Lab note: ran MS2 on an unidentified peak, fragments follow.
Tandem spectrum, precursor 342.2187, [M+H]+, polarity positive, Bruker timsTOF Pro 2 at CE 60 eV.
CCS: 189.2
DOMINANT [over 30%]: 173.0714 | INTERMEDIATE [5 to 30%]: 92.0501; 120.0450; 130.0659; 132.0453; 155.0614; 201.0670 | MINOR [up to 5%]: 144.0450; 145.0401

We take [M+H]+, so the intact neutral weighs 342.2187 - 1.0073 = 341.2114 Da.
10 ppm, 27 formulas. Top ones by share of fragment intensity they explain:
C20H27N3O2 +3.2 ppm, 100%
C10H25F2N9O2 +4.4 ppm, 69%
C12H31N5O4S +5.1 ppm, 62%
C15H28ClN7 +5.7 ppm, 26%
The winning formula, C20H27N3O2, shows a +3.2 ppm deviation and RDBE 9.
Which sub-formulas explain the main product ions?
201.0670 C11H9N2O2+, loss of C9H19N
173.0714 C10H9N2O+, loss of C10H19NO
155.0614 C10H7N2+, loss of C10H21NO2
92.0501 C6H6N+, loss of C14H22N2O2
Fragment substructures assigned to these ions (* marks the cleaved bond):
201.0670 *C(=O)CCc1nc2ccccc2c(=O)[nH]1
173.0714 *CCc1nc2ccccc2c(=O)[nH]1
It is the C20H27N3O2 compound drawn as CN(C(=O)CCc1nc2ccccc2c(=O)[nH]1)C1CCCCCCC1.
Similar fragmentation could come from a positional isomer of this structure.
